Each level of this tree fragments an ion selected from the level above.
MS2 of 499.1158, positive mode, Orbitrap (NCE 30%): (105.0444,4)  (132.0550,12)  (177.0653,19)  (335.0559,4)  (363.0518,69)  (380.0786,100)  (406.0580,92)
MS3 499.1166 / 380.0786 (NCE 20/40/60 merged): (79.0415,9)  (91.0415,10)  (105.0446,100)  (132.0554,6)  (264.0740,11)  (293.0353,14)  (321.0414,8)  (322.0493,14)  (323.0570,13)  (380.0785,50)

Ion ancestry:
C23H18F3N6O2S+, minus C7H5NO gives C16H13F3N5OS+
Adduct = [M+H]+
Formula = C23H17F3N6O2S
Smiles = O=C(CSc1nnc(-c2ccncc2)n1-c1cccc(C(F)(F)F)c1)NC(=O)Nc1ccccc1
